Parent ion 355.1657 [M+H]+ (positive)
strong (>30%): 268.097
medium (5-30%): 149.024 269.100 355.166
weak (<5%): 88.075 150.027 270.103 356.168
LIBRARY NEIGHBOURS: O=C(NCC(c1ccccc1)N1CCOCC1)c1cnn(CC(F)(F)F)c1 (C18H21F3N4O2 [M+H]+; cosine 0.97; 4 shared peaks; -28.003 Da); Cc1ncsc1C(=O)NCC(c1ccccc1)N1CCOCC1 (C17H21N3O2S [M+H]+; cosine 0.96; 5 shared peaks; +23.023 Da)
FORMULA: C20H22N2O4
PRECURSOR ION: C20H23N2O4+
FRAGMENTS: 268.097 C16H14NO3+, 149.024 C8H5O3+
NEUTRAL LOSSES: C4H9NO (morpholine) to 268.097
RDBE: 11
GROUPS: carboxylic acid, amide, tertiary amine, benzene ring, morpholine
SMILES: O=C(O)c1cccc(C(=O)NCC(c2ccccc2)N2CCOCC2)c1
NAME: 3-{[2-(morpholin-4-yl)-2-phenylethyl]carbamoyl}benzoic acid
INSTRUMENT: Bruker timsTOF Pro 2
COLLISION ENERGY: 20 eV
CCS: 188.7
